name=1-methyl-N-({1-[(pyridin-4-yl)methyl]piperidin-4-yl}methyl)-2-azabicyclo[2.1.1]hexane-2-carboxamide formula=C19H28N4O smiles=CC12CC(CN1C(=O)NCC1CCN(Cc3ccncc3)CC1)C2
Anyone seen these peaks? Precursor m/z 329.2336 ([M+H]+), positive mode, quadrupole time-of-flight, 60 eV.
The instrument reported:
mass: [77.0396,79.0552,80.0505,81.0581,81.0708,84.0815,85.0892,92.0500,94.0654,96.0814,189.1393,232.1454]
y: [11,29,23,12,26,11,10,100,11,30,25,14]
